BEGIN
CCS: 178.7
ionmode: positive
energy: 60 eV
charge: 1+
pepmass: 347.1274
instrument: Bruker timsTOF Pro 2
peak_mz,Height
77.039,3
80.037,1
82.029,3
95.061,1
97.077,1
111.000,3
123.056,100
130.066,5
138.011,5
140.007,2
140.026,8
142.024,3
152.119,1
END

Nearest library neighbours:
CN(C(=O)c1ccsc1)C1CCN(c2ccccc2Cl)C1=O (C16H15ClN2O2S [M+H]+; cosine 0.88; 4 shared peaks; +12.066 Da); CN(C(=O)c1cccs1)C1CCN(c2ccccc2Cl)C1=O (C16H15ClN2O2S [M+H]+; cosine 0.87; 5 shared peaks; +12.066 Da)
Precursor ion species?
[M+H]+
Anyone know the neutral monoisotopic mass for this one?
346.1197
Determine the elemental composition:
C17H19ClN4O2
Diagnostic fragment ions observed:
77.039 = phenyl
Number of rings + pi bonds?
10
Translate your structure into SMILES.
Cc1cc(C(=O)N(C)C2CCN(c3ccccc3Cl)C2=O)n(C)n1
